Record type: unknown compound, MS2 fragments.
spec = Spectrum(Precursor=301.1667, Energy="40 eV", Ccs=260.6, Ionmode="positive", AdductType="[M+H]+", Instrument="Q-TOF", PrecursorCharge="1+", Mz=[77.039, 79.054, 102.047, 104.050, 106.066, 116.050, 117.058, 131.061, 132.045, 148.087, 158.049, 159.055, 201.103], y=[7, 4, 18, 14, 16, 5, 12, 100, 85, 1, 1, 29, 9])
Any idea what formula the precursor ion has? C16H21N4O2+. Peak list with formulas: 159.055 C9H7N2O+; 132.045 C8H6NO+; 131.061 C8H7N2+; 106.066 C7H8N+; 104.050 C7H6N+. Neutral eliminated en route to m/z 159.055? C7H14N2O. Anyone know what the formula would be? C16H20N4O2. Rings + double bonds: 9. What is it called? 3-cyclopropyl-1-[phenyl(5-propyl-1,2,4-oxadiazol-3-yl)methyl]urea. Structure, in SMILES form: CCCc1nc(C(NC(=O)NC2CC2)c2ccccc2)no1.
